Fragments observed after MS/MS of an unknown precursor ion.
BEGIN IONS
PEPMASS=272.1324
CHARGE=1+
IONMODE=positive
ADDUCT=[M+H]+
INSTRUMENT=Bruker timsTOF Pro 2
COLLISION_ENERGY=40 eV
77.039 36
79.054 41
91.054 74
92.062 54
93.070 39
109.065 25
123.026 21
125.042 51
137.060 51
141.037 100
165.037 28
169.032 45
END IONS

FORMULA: C13H21NO3S
RDBE: 4
GROUPS: sulfonamide; benzene ring
SMILES: CCCOc1cc(C)c(C)cc1S(=O)(=O)N(C)C
NAME: N,N,4,5-tetramethyl-2-propoxybenzene-1-sulfonamide
